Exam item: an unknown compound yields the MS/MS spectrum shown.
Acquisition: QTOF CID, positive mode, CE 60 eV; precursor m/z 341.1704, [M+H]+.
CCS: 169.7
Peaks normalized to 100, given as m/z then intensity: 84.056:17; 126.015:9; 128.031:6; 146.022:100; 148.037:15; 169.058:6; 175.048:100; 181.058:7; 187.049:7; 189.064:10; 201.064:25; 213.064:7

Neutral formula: C15H19F3N6. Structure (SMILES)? Cn1nncc1CNC1CCN(c2ccc(C(F)(F)F)cn2)CC1.
